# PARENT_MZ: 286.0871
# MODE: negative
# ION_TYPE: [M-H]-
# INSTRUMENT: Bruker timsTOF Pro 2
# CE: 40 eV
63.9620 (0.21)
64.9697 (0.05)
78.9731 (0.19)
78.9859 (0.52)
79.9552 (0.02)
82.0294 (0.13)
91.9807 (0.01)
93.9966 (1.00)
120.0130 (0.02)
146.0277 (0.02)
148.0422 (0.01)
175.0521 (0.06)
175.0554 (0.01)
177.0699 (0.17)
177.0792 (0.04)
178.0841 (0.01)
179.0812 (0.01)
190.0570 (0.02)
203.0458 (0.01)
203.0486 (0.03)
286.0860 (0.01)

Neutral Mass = 287.0940
Fragments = 177.0699 C6H13N2O2S-; 93.9966 CH4NO2S-; 78.9859 CH3O2S-; 78.9731 HNO2S-; 63.9620 O2S-
Formula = C11H17N3O4S
Rdbe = 5
Smiles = c1(C(=O)N2CCCC(NS(C)(=O)=O)C2)cc(C)no1
